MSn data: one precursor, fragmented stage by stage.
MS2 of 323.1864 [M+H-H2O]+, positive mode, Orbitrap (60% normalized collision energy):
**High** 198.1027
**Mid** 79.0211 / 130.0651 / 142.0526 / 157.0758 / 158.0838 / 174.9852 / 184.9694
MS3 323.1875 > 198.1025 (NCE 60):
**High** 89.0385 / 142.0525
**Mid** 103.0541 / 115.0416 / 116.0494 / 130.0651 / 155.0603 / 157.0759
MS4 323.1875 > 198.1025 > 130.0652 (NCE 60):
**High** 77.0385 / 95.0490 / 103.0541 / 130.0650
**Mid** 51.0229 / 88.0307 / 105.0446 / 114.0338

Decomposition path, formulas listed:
C19H23N4O+ -(C7H11NO)-> C12H12N3+ -(C3H4N2)-> C9H8N+
Question: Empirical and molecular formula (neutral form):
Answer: C19H24N4O2
Question: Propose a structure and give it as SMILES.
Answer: CC(=O)NC1(C(=O)Nc2cc(C)n(-c3ccccc3)n2)CCCCC1
